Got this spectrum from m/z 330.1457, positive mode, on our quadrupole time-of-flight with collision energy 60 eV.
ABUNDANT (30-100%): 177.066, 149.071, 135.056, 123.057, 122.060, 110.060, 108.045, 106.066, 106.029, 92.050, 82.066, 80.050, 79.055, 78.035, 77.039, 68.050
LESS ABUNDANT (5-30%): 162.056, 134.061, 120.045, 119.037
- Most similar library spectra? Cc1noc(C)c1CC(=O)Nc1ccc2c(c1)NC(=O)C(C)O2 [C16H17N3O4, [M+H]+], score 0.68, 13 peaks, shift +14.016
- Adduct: [M+H]+
- Neutral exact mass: 329.1376
- Formula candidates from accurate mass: C17H19N3O4 (+2.6 ppm), C15H24FN3S2 (-3.5 ppm), C9H23N5O6S (+4.6 ppm), C15H16FN7O (-4.9 ppm), C13H23F3NO3P (+5.0 ppm); 47 CHNOPSFCl formulas within 10 ppm
- Which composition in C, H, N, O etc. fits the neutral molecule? C17H19N3O4
- What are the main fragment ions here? 135.056 C7H7N2O+, 123.057 C6H7N2O+, 110.060 C6H8NO+, 108.045 C6H6NO+, 82.066 C5H8N+, 80.050 C5H6N+, 77.039 C6H5+, 68.050 C4H6N+
- Which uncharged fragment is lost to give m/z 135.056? C10H13NO3
- Which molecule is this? 3-(3,5-dimethyl-1,2-oxazol-4-yl)-N-(2-methyl-3-oxo-3,4-dihydro-2H-1,4-benzoxazin-6-yl)propanamide
- What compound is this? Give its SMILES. Cc1noc(C)c1CCC(=O)Nc1ccc2c(c1)NC(=O)C(C)O2
